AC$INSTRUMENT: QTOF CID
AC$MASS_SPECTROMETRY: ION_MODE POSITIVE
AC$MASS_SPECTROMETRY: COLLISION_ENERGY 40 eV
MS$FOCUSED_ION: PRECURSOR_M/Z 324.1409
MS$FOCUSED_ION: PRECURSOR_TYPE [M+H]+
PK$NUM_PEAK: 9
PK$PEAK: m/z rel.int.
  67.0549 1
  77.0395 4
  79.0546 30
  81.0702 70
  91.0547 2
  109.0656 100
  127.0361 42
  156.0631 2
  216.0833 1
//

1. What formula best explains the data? C17H19F2NO3
2. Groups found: carboxylic acid; amide; benzene ring; aryl fluoride
3. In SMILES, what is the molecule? C1(C(=O)N(CCC(=O)O)Cc2ccc(F)c(F)c2)C2CCCC21
